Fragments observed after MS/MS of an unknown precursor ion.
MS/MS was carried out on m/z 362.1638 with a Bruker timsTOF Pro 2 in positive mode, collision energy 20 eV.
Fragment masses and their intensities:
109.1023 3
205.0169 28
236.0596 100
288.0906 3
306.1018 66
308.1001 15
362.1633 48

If [M+H]+ is correct, the neutral compound is 362.1638 - 1.0073 = 361.1565 Da.
formula_candidates=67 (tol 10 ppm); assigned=C19H24ClN3O2; error=+2.3 ppm; rdbe=9
Fragment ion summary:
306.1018 C15H17ClN3O2+, loss of butene (C4H8)
288.0906 C15H15ClN3O+, loss of C4H10O
236.0596 C11H11ClN3O+, loss of C8H14O
205.0169 C10H6ClN2O+, loss of C9H19NO
The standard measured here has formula C19H24ClN3O2 and structure CN(C(=O)c1ccn(-c2ccc(Cl)cc2)n1)C1CC(OC(C)(C)C)C1.
